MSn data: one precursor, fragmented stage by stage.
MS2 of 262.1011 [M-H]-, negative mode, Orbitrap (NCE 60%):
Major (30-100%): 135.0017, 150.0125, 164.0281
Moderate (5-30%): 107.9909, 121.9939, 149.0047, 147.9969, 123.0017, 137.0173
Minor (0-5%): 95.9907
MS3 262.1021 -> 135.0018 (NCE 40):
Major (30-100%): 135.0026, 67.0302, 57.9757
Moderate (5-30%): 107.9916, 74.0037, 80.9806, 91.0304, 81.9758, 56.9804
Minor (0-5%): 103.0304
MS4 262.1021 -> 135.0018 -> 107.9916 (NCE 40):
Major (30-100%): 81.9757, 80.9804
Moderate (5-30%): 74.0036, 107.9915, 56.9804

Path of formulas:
C13H16N3OS- -(C7H13NO)-> C6H3N2S- -(CHN)-> C5H2NS-
So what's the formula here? C13H17N3OS. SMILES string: OC1(CNc2ncnc3sccc23)CCCCC1.
